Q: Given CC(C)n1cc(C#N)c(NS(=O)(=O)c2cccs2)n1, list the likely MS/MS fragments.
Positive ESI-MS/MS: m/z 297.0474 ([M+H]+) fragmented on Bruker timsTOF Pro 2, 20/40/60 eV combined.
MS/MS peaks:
strong (>30%): 255.001 [C8H7N4O2S2+] 146.958 [C4H3O2S2+]
medium (5-30%): 189.024 297.048 [C11H13N4O2S2+] 107.036 [C4H3N4+] 191.036 85.011 [C4H5S+] 256.997 82.995 [C4H3S+] 130.963 [C4H3OS2+] 98.990 145.051 148.973 [C4H5O2S2+]
weak (<5%): 84.003 [C4H4S+] 236.991 [C8H5N4OS2+] 162.012
CCS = 164.1
